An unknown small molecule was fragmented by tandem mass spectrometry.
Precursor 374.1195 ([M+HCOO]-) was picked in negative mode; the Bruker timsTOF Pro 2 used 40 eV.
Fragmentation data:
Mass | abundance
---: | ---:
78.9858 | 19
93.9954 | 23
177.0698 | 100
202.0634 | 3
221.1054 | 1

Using [M+HCOO]-, the arithmetic 374.1195 - 44.9982 gives 329.1213 Da for M.
Elemental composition C14H20FN3O3S (+1.1 ppm, RDBE 6), picked from 52 formulas within 10 ppm.
Given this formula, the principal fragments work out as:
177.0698 C6H13N2O2S-, loss of C9H8FNO3
78.9858 CH3O2S-, loss of C14H18FN3O3
Fragment-to-structure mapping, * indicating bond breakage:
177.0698 *NC1CCN(S(C)(=O)=O)CC1
78.9858 *S(C)(=O)=O
Taken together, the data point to c1(F)ccccc1CNC(=O)NC1CCN(S(C)(=O)=O)CC1 (C14H20FN3O3S).
